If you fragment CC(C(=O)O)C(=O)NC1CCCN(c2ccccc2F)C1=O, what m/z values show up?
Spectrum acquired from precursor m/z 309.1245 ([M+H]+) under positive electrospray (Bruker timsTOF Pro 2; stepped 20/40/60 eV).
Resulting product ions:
5 to 30%:
70.066 [C4H8N+]; 95.030 [C6H4F+]; 122.041 [C7H5FN+]; 124.056 [C7H7FN+]; 191.099 [C11H12FN2+]; 192.085; 273.104 [C15H14FN2O2+]; 309.125 [C15H18FN2O4+]
over 30%:
164.088 [C10H11FN+]; 209.109 [C11H14FN2O+]; 235.089 [C12H12FN2O2+]; 291.115 [C15H16FN2O3+]
